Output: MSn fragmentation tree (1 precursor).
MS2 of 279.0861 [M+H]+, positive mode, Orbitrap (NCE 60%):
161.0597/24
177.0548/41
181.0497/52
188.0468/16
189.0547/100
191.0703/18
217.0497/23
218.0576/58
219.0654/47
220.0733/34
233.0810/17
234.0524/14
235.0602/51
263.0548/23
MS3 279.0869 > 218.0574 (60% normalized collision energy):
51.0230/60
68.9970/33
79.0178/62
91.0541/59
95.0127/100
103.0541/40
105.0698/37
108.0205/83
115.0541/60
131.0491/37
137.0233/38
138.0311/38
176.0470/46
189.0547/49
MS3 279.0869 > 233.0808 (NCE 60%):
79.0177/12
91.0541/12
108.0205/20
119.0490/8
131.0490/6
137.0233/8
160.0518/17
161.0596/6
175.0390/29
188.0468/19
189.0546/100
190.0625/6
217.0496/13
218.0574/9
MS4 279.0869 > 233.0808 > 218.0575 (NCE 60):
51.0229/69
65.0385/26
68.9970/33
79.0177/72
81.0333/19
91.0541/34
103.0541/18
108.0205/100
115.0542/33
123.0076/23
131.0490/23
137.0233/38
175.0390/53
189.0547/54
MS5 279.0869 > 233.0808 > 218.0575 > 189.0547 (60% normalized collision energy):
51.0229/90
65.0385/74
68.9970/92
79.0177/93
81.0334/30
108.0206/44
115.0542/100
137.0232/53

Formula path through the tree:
C14H15O6+ -(C2H5O2)-> C12H10O4+
C14H15O6+ -(CH2O2)-> C13H13O4+ -(CH3)-> C12H10O4+ -(CHO)-> C11H9O3+
Question: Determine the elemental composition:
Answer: C14H14O6
Question: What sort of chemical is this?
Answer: 1-benzopyrans
Question: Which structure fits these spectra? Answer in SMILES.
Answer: COc1cc(OC)c2c(=O)cc(CCC(=O)O)oc2c1
